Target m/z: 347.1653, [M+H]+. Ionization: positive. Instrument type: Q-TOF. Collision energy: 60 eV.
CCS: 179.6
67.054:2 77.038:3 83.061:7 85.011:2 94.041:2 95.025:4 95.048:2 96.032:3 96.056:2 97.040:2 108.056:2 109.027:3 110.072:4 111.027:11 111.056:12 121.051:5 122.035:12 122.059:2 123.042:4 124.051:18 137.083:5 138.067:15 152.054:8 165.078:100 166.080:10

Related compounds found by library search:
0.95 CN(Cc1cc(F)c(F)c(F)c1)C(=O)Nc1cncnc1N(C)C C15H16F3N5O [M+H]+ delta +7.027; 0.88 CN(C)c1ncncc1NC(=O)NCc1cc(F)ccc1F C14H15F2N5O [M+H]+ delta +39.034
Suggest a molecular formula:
C16H22N6OS
Unsaturation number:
9
Top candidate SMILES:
Cc1nc2c(s1)C(N(C)C(=O)Nc1cncnc1N(C)C)CCC2
